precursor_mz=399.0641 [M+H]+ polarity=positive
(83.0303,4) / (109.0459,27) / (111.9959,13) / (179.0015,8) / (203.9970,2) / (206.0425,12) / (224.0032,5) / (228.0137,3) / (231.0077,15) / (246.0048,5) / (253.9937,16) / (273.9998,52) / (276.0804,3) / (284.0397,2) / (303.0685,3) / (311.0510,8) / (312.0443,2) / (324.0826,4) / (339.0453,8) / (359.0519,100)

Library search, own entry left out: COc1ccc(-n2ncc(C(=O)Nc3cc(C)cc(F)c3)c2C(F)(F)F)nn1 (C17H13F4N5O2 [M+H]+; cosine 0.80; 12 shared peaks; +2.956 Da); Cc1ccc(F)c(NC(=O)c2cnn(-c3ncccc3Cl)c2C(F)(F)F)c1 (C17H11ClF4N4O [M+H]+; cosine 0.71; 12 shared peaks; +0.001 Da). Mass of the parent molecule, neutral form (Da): 398.0558. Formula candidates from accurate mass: C12H19F4O6PS (-2.0 ppm), C17H11ClF4N4O (+2.7 ppm), C22H16ClFO2S (+6.2 ppm), C17H16F6S2 (-7.4 ppm), C16H11FN8S2 (+9.1 ppm); 246 CHNOPSFCl formulas within 10 ppm. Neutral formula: C17H11ClF4N4O. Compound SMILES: Fc1cc(C)cc(NC(=O)c2cnn(-c3ncccc3Cl)c2C(F)(F)F)c1. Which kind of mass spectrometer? Bruker timsTOF Pro 2. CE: 40 eV. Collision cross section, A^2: 185.2.
